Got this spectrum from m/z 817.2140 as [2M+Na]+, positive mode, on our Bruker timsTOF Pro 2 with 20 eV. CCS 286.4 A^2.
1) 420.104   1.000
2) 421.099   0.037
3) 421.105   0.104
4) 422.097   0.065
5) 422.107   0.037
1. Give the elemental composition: C17H23N3O4S2
